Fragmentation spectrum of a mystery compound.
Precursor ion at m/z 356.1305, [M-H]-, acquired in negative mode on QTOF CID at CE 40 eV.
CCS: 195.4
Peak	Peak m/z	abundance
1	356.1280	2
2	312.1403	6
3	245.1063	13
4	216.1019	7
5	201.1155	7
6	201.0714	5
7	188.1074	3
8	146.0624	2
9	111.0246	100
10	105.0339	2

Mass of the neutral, [M-H]- basis: 356.1305 + 1.0073 = 357.1378 Da
Elemental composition C20H20FNO4 (+0.4 ppm, RDBE 11), picked from 69 formulas within 10 ppm.
So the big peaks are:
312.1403 C19H19FNO2-, loss of carbon dioxide (CO2)
216.1019 C13H14NO2-, loss of C7H5FO2
188.1074 C12H14NO-, loss of C8H5FO3
Explained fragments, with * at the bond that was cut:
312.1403 *C1CCN(C(=O)c2cccc(COc3cccc(F)c3)c2)CC1
188.1074 *c1cccc(C(=O)N2CCC(*)CC2)c1
Conclusion: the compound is O=C(O)C1CCN(C(=O)c2cccc(COc3cccc(F)c3)c2)CC1, formula C20H20FNO4.
